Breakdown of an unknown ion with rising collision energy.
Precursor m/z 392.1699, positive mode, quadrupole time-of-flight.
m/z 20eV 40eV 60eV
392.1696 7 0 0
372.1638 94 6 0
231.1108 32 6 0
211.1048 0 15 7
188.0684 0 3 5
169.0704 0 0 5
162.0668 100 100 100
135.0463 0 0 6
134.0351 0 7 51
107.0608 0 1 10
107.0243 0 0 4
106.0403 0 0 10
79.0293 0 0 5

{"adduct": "[M+H]+", "fragments": "372.1638 C19H20F2N5O+; 231.1108 C11H14F3N2+; 162.0668 C8H8N3O+; 134.0351 C6H4N3O+; 107.0608 C6H7N2+", "formula": "C19H20F3N5O", "smiles": "c1(N2CCN(C(=O)Nc3cnc(C4CC4)nc3)CC2)ccc(C(F)(F)F)cc1"}
